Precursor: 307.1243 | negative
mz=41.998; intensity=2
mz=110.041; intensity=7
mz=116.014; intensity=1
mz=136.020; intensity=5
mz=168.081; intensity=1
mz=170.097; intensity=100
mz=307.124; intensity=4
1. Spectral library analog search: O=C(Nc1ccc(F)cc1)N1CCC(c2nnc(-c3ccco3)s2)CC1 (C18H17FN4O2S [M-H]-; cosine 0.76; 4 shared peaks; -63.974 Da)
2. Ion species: [M-H]-
3. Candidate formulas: C11H21FN4O3S (-0.9 ppm), C14H17F5N2 (+1.3 ppm), C8H19F3N4O5 (+2.7 ppm), C19H17FN2O (-3.0 ppm); 17 CHNOPSFCl formulas within 5 ppm
4. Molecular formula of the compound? C19H17FN2O
5. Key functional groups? amide; benzene ring; pyridine; aryl fluoride
6. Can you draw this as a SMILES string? Cc1c(CC)nc2ccccc2c1C(=O)Nc1ccc(F)cc1
7. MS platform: Orbitrap ID-X
8. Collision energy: NCE 45%
